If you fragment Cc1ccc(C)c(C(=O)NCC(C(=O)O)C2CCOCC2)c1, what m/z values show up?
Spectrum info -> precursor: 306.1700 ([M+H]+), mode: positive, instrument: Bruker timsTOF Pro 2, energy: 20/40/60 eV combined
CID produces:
133.0655 [100] | 105.0704 [38] | 77.0392 [7] | 79.0546 [7] | 103.0547 [7] | 288.1605 [6].
CCS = 174.4
